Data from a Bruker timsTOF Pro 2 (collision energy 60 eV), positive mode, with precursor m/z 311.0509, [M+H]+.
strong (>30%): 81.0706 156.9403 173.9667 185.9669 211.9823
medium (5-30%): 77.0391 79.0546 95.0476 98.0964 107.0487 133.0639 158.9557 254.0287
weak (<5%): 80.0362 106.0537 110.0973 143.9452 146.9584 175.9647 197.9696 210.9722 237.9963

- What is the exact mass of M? 310.0429
- Which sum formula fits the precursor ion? C12H16BrN4O+
- Which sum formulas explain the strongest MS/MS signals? 211.9823 C7H7BrN3+, 185.9669 C5H5BrN3+, 173.9667 C4H5BrN3+, 156.9403 C4H2BrN2+, 81.0706 C6H9+
- Any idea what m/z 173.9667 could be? C4H5BrN3+
- How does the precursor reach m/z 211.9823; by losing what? C5H9NO
- Formula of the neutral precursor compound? C12H15BrN4O
- How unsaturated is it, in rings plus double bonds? 7
- Identify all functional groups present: lactam; aniline nitrogen; piperazine; pyrimidine; aryl bromide
- Structure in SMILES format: O=C1CN(c2ncc(Br)cn2)C2CCCCC2N1
- Structure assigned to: 4-(5-bromopyrimidin-2-yl)-decahydroquinoxalin-2-one
